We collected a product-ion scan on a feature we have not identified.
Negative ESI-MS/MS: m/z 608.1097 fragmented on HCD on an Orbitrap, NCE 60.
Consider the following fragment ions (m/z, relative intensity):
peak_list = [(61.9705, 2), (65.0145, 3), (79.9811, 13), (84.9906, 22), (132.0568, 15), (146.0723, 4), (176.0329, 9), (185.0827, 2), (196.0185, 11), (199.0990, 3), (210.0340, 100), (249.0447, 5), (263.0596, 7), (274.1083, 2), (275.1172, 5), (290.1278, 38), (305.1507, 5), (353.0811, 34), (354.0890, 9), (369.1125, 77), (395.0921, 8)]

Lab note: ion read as [M+Cl]-, so M = 608.1097 - 34.9694 = 573.1403 Da.
340 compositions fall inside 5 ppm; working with C25H22F3N7O4S (-0.5 ppm; RDBE 17).
Formulas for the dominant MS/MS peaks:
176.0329 C7H5F3NO-, loss of C18H17ClN6O3S
146.0723 C8H8N3-, loss of C17H14ClF3N4O4S
132.0568 C7H6N3-, loss of C18H16ClF3N4O4S
84.9906 CF3O-, loss of C24H22ClN7O3S
79.9811 H2NO2S-, loss of C25H20ClF3N6O2
Substructure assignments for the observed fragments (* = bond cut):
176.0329 *Nc1ccc(OC(F)(F)F)cc1
84.9906 *OC(F)(F)F
79.9811 *S(N)(=O)=O
Spectrum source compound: CN(c1ccc(NC(=O)Nc2ccc(OC(F)(F)F)cc2)cc1)c1ccnc(Nc2cccc(S(N)(=O)=O)c2)n1, C25H22F3N7O4S.
Can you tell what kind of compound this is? Organonitrogen compounds / Amines
